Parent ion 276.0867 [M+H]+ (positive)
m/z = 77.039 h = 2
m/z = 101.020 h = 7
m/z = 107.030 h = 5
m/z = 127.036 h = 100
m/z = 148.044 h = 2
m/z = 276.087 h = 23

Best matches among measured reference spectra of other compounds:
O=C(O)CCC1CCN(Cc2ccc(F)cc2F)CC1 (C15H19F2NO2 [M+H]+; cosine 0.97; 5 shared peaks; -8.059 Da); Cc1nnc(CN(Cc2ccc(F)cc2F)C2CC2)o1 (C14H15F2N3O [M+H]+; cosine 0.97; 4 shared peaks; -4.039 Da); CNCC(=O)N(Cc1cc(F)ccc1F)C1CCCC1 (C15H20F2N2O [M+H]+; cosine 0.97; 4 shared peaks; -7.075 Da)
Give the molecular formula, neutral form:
C12H15F2NO2S
Assign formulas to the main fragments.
127.036 C7H5F2+
Calc. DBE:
5
Propose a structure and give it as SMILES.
O=S1(=O)CCCC1CNCc1c(F)cccc1F
Chemical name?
2-({[(2,6-difluorophenyl)methyl]amino}methyl)-1lambda6-thiolane-1,1-dione
Instrument:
Bruker timsTOF Pro 2
Collision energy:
stepped 20/40/60 eV
CCS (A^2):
157.1
